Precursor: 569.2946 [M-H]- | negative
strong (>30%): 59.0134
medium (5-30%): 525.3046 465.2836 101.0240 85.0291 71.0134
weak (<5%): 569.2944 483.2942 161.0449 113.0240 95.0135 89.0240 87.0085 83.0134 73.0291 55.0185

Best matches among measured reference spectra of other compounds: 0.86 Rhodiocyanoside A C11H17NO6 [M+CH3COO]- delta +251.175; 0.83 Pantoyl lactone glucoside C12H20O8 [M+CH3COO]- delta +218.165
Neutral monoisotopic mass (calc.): 570.3040
Candidate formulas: C33H46O6S (+0.6 ppm), C31H43FN4O3S (-3.7 ppm), C29H46O11 (-3.7 ppm), C24H43N8O6P (-4.3 ppm); 160 CHNOPSFCl formulas within 5 ppm
Which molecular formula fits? C29H46O11
What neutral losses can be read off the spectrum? CO2 (carbon dioxide) to 525.3046
Identify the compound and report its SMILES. C=C1C(OC2OC(CO)C(O)C(O)C2O)CC2C(C)(C)C(O)CCC2(C)C1CCC(C)=CCOC(=O)CC(=O)O
Which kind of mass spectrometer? Orbitrap ID-X
CE: stepped or merged NCE 15/20/60
